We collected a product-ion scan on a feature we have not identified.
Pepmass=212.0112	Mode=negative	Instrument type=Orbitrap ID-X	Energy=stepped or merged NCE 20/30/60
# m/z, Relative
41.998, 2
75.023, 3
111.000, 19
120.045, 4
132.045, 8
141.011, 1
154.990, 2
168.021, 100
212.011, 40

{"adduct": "[M-H]-", "neutral_mass": "213.0193", "formula": "C9H8ClNO3", "rdbe": "6", "class": "Carboxylic acids and derivatives", "groups": "carboxylic acid, amide, benzene ring, aryl chloride", "smiles": "O=C(O)CNC(=O)c1cccc(Cl)c1"}
